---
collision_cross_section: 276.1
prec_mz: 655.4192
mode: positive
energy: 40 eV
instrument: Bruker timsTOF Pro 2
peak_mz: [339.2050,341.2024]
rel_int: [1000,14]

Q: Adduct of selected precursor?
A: [2M+Na]+
Q: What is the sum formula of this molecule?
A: C19H28N2O2
